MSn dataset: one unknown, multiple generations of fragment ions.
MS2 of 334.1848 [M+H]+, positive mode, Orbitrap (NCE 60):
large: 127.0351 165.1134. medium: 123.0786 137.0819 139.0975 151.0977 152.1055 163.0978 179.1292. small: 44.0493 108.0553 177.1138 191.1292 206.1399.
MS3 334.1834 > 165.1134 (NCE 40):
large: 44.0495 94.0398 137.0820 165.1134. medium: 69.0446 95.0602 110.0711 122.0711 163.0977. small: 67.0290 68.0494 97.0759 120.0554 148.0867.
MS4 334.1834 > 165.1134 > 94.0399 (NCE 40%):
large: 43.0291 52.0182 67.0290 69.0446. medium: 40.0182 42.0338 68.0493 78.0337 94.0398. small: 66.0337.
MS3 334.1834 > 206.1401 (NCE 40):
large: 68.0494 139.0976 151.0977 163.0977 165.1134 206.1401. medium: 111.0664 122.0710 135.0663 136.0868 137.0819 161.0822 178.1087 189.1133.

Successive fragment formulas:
C17H22F2N5+ -(C9H9F2N)-> C8H13N4+ -(C4H9N)-> C4H4N3+
C17H22F2N5+ -(C7H6F2)-> C10H16N5+
1. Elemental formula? C17H21F2N5
2. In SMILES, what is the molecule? CCNc1nccc(N2CCN(Cc3ccc(F)cc3F)CC2)n1
